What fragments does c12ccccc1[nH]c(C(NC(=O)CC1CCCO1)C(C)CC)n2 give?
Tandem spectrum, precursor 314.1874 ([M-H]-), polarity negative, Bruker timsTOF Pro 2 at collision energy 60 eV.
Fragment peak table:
(117.046; 1000)(C7H5N2-) (130.054; 45)(C8H6N2-) (144.056; 125)(C8H6N3-) (157.077; 107)(C10H9N2-) (171.091; 24)(C11H11N2-) (185.108; 50)(C12H13N2-) (202.135; 216)(C12H16N3-)
CCS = 181.8
